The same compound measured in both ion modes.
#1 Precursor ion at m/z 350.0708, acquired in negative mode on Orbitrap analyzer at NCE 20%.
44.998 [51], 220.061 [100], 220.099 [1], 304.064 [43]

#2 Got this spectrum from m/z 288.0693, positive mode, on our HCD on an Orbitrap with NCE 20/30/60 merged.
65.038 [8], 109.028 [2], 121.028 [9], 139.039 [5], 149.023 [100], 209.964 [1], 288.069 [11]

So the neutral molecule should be 305.0726 from 350.0708 as [M+HCOO]-; 305.0726 from 288.0693 as [M+H-H2O]+.
Question: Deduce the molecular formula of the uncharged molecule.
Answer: C15H15NO4S
Question: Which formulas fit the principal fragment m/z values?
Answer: from the [M+H-H2O]+ precursor, 149.023 C8H5O3+, 121.028 C7H5O2+, 65.038 C5H5+
Question: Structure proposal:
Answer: CC(O)(CNC(=O)c1ccc2c(c1)OCO2)c1cccs1
